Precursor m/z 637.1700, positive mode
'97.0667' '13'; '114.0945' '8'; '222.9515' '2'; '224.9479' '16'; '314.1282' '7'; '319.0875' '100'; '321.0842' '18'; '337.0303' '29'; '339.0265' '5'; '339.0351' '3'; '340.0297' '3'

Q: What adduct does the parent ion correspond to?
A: [2M+H]+
Q: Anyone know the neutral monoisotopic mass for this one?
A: 318.0805
Q: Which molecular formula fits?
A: C13H19ClN2O3S
Q: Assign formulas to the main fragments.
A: 319.0875 C13H20ClN2O3S+, 97.0667 C6H9O+
Q: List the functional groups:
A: primary amine; sulfonamide; benzene ring; aryl chloride
Q: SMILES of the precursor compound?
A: Cc1ccc(Cl)c(S(=O)(=O)NC2(CN)CCOCC2)c1
Q: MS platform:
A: Bruker timsTOF Pro 2
Q: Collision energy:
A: 20/40/60 eV combined
Q: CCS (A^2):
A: 230.7
